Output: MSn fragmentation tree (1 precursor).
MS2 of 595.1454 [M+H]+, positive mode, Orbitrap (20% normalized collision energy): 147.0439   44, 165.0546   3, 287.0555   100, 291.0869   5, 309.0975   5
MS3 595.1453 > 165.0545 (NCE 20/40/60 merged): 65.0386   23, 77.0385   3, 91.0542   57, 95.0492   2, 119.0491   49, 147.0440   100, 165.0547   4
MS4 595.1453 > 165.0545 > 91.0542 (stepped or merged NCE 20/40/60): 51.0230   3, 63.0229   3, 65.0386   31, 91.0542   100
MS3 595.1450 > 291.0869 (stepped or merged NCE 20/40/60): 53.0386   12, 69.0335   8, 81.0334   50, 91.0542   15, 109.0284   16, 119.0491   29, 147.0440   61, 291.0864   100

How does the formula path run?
C30H27O13+ -(C21H18O10)-> C9H9O3+ -(C2H2O3)-> C7H7+
C30H27O13+ -(C15H12O7)-> C15H15O6+
{"formula": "C30H26O13", "smiles": "O=C(C=Cc1ccc(O)cc1)OCC1OC(Oc2ccc3c(=O)cc(-c4ccc(O)c(O)c4)oc3c2O)C(O)C(O)C1O"}
